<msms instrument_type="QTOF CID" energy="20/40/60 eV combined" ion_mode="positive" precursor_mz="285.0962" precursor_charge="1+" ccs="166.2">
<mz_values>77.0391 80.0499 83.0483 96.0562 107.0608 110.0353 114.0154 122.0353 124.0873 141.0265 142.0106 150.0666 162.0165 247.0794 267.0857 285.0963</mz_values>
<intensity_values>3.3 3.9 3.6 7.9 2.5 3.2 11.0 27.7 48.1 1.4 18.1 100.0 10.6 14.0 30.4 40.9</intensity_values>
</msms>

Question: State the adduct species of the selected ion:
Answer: [M+H]+
Question: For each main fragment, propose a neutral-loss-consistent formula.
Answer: 267.0857 C12H10F3N4+; 150.0666 C7H8N3O+; 124.0873 C6H10N3+
Question: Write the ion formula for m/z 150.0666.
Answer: C7H8N3O+
Question: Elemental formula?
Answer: C12H11F3N4O
Question: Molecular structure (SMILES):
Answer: O=C(Nc1cc(C2CC2)n[nH]1)c1ccc(C(F)(F)F)[nH]1
